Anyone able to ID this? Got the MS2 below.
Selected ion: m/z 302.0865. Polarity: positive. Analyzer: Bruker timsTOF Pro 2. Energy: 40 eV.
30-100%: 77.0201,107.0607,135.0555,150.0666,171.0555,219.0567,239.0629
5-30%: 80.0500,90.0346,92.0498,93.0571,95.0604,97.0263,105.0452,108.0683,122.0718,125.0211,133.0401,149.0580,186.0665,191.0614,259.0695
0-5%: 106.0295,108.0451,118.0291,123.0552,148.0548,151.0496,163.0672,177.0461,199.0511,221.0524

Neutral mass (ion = [M+H]+): 302.0865 - 1.0073 = 301.0792 Da.
formula_candidates=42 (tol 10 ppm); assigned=C11H10F3N5O2; error=+1.9 ppm; rdbe=8
Fragment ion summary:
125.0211 C4H4F3O+, loss of C7H7N5O
118.0291 C7H4NO+, loss of C4H7F3N4O
97.0263 C3H4F3+, loss of C8H7N5O2
92.0498 C6H6N+, loss of C5H5F3N4O2
77.0201 C3H3F2+, loss of C8H8FN5O2
Candidate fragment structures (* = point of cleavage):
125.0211 *C(=O)CCC(F)(F)F
118.0291 *C(=O)Nc1ccc(*)cc1
97.0263 *CCC(F)(F)F
92.0498 *Nc1ccc(*)cc1
Note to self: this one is O=C(CCC(F)(F)F)Nc1ccc(-n2nn[nH]c2=O)cc1, C11H10F3N5O2.
